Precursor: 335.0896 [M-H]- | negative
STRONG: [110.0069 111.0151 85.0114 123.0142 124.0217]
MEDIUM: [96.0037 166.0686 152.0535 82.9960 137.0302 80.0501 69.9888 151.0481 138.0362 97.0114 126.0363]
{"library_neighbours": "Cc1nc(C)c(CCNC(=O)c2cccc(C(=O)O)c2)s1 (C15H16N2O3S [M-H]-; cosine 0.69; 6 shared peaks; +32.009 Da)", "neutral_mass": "336.0966", "formula": "C16H20N2O2S2", "fragments": "111.0151 C5H5NS-, 110.0069 C5H4NS-, 85.0114 C4H5S-", "smiles": "C1CCN(Cc2ccc(C(=O)O)s2)CC1c1nc(C)c(C)s1", "instrument": "Bruker timsTOF Pro 2", "collision_energy": "60 eV", "ccs": "187.9"}
